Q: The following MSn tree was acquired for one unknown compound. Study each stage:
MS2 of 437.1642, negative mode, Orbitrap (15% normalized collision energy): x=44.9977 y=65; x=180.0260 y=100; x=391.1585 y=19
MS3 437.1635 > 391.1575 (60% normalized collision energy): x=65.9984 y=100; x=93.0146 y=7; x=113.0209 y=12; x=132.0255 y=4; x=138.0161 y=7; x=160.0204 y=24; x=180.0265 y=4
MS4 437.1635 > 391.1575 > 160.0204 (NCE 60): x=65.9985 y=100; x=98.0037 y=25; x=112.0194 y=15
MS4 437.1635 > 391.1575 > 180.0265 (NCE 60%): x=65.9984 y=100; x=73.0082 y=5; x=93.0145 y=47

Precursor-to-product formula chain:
C20H23F2N4O5- -(CH2O2)-> C19H21F2N4O3- -(C10H18FN3O2)-> C9H3FNO-
C20H23F2N4O5- -(CH2O2)-> C19H21F2N4O3- -(C10H17N3O2)-> C9H4F2NO-
{"adduct": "[M+HCOO]-", "formula": "C19H22F2N4O3", "smiles": "CC(C)C(=O)N1CCN(C(=O)NCc2cc(-c3ccc(F)cc3F)on2)CC1"}
